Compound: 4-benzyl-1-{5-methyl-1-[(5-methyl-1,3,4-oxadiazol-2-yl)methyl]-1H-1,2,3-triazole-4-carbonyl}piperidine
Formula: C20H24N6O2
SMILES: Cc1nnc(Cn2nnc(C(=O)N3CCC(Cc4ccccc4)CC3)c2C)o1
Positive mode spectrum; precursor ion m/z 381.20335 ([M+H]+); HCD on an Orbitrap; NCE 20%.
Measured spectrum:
127.05006,9 152.08171,68 174.12767,100 176.14327,16 180.07671,26
200.14320,10 227.15414,7 269.16476,16 294.15998,10 312.17054,40
353.19666,13 381.20291,10
